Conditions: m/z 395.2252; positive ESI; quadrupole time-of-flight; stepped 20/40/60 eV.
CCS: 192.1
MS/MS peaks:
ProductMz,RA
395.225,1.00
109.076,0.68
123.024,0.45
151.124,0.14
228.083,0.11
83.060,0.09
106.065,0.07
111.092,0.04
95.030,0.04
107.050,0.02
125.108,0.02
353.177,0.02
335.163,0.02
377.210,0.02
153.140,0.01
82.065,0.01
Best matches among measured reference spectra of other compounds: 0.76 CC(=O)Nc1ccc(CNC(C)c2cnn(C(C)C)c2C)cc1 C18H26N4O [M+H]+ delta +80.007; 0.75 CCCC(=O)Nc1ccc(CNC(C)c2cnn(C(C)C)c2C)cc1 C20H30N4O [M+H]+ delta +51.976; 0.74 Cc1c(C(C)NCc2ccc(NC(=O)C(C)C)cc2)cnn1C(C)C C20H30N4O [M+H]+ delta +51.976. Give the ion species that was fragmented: [M+H]+. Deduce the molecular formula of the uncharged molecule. C23H27FN4O. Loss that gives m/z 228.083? C9H17N3. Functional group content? amide, secondary amine, benzene ring, pyrazole, aryl fluoride. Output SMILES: Cc1c(C(C)NCc2ccc(NC(=O)c3ccc(F)cc3)cc2)cnn1C(C)C.
